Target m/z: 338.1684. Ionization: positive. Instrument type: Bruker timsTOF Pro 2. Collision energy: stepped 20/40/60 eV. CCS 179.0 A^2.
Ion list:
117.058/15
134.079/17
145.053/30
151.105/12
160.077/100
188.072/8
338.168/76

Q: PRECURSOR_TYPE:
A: [M+H]+
Q: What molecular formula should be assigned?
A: C17H21F2N3O2
Q: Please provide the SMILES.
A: COc1ccc2[nH]cc(CC(=O)NC3CCN(CC(F)F)C3)c2c1
